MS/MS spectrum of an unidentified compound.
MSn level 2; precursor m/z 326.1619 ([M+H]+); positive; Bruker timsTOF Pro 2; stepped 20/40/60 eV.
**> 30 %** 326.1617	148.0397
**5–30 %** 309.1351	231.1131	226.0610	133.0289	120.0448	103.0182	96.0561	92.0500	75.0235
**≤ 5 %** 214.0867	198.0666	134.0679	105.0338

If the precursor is [M+H]+, then M = 326.1619 - 1.0073 = 325.1546 Da.
Mass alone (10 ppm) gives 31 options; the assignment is C17H19N5O2, error +2.3 ppm, RDBE 11.
Identify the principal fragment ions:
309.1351 C17H17N4O2+, loss of ammonia (H3N)
148.0397 C8H6NO2+, loss of C9H14N4
133.0289 C8H5O2+, loss of C9H15N5
120.0448 C7H6NO+, loss of C10H14N4O
103.0182 C7H3O+, loss of C10H17N5O
92.0500 C6H6N+, loss of C11H14N4O2
75.0235 C6H3+, loss of C11H17N5O2
Interpreted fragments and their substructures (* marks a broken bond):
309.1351 *C(=O)c1cccc(C(=O)N2CCC(Nc3cccnn3)CC2)c1
148.0397 *C(=O)c1cccc(C(N)=O)c1
133.0289 *C(=O)c1cccc(C(*)=O)c1
120.0448 *c1cccc(C(N)=O)c1
Annotated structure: 3-{4-[(pyridazin-3-yl)amino]piperidine-1-carbonyl}benzamide (C17H19N5O2), NC(=O)c1cccc(C(=O)N2CCC(Nc3cccnn3)CC2)c1
